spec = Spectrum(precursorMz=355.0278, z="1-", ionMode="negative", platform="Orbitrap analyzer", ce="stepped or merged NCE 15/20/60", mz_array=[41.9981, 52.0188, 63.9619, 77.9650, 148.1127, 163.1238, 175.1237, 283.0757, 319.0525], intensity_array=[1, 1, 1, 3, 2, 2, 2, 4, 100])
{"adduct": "[M+Cl]-", "neutral_mass": "320.0598", "precursor_ion": "C12H17Cl2N2O4S-", "fragments": "319.0525 C12H16ClN2O4S-, 283.0757 C12H15N2O4S-", "formula": "C12H17ClN2O4S", "rdbe": "5", "groups": "amide, sulfonamide, piperidine, furan, aryl chloride", "smiles": "C1C(CC)CCCN1C(=O)c1cc(S(N)(=O)=O)oc1Cl"}
